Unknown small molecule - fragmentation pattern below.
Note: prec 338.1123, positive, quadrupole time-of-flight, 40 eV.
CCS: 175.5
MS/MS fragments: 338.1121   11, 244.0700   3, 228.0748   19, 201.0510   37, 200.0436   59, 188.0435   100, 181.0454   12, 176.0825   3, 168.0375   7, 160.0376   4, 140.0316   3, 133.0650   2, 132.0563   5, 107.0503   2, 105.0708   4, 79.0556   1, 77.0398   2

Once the [M+H]+ adduct is accounted for, M = 338.1123 - 1.0073 = 337.1050 Da.
Elemental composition C16H14F3N3O2 (+3.6 ppm, RDBE 10), picked from 71 formulas within 10 ppm.
The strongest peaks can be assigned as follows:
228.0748 C10H9F3N3+, loss of C6H6O2
200.0436 C8H5F3N3+, loss of C8H10O2
188.0435 C7H5F3N3+, loss of C9H10O2
Rough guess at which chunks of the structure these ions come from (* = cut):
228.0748 *CC(*)Cn1nc(C(F)(F)F)c2cnccc21
200.0436 *Cn1nc(C(F)(F)F)c2cnccc21
188.0435 *n1nc(C(F)(F)F)c2cnccc21
Structure: OC(COc1ccccc1)Cn1nc(C(F)(F)F)c2cnccc21 (C16H14F3N3O2).
